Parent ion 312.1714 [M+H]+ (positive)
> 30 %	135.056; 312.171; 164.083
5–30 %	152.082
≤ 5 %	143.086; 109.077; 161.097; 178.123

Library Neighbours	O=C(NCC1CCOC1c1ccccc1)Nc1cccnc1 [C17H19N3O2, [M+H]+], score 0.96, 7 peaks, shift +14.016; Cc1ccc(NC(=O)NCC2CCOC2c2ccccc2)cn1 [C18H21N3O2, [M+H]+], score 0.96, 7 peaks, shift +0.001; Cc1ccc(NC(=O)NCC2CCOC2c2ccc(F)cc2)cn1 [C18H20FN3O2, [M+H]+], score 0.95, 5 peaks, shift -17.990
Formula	C18H21N3O2
Fragments	164.083 C8H10N3O+, 152.082 C7H10N3O+, 143.086 C11H11+, 135.056 C7H7N2O+
Smiles	Cc1cncc(NC(=O)NCC2CCOC2c2ccccc2)c1
Instrument	Bruker timsTOF Pro 2
Collision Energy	20 eV
Ccs	176.0
